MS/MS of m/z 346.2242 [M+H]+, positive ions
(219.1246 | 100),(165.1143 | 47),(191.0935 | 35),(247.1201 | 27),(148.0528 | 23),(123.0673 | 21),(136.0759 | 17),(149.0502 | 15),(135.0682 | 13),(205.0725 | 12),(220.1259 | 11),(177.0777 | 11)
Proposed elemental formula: C18H27N5O2
Structure, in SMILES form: CCC(CC)N1CC(C(=O)Nc2cncnc2N2CCCC2)CC1=O
Instrument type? Bruker timsTOF Pro 2
CE: 60 eV
CCS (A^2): 181.7
